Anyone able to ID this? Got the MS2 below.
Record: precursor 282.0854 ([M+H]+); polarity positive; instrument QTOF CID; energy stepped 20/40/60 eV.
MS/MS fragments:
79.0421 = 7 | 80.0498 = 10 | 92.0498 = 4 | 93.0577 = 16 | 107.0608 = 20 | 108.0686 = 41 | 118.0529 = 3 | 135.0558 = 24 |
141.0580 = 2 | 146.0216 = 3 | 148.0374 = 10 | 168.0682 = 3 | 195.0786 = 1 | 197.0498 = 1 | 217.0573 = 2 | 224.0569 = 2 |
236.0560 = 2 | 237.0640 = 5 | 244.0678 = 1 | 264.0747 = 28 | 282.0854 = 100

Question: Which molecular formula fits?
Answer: C13H10F3N3O
Question: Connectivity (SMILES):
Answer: O=C(NCc1ccncc1)c1ccc(C(F)(F)F)cn1
Question: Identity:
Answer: N-[(pyridin-4-yl)methyl]-5-(trifluoromethyl)pyridine-2-carboxamide
